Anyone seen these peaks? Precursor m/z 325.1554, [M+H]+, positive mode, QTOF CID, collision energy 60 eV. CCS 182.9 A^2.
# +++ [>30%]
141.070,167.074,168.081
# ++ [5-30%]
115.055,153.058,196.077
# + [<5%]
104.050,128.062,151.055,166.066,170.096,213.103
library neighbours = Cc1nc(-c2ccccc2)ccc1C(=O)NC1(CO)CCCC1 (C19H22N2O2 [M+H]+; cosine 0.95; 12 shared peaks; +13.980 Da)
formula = C19H20N2O3
fragments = 196.077 C13H10NO+; 168.081 C12H10N+; 167.074 C12H9N+
smiles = Cc1nc(-c2ccccc2)ccc1C(=O)NC1(CC(=O)O)CCC1
name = 2-[1-(2-methyl-6-phenylpyridine-3-amido)cyclobutyl]acetic acid
